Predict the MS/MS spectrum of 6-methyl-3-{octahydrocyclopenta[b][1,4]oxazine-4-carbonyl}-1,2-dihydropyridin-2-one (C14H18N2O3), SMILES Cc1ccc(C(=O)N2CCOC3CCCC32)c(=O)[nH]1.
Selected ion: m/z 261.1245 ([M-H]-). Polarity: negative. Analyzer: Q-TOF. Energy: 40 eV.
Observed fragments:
> 30 % | 108.046 [C6H6NO-]
5–30 % | 136.039 [C7H6NO2-] 152.035 177.066 [C9H9N2O2-]
≤ 5 % | 67.019 [C4H3O-] 96.045 [C5H6NO-] 159.055 [C9H7N2O-] 177.072
CCS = 162.5
